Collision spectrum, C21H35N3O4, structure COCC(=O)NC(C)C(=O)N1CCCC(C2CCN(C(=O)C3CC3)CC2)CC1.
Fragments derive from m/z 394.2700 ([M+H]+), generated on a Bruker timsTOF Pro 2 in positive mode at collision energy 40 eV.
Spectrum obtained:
x = [251.213,183.186,116.071,166.160,88.077,209.165,181.170]
abundance = [100,95,32,4,4,3,2]
ann = ["C15H27N2O+","C11H23N2+","C5H10NO2+","C11H20N+","C4H10NO+","C12H21N2O+","C11H21N2+"]
CCS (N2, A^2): 189.5
